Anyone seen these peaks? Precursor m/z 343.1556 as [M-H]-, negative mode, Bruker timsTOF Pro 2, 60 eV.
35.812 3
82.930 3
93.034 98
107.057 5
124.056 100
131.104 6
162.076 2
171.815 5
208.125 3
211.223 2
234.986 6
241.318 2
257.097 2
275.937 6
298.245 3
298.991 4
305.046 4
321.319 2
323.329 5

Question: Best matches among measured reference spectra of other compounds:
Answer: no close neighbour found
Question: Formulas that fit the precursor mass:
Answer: C11H26FN4O5P (+1.1 ppm), C15H27F3O3S (-1.2 ppm), C18H21FN4O2 (-5.7 ppm), C13H24F4N4S (-8.4 ppm), C24H24S (+8.7 ppm); 55 CHNOPSFCl formulas within 10 ppm
Question: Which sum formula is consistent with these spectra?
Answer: C18H21FN4O2
Question: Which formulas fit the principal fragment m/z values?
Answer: 124.056 C7H7FN-; 93.034 C6H5O-
Question: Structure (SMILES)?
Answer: Cc1cc(F)cc(NC(=O)C2CCC(=O)N(C)C2c2cnn(C)c2)c1
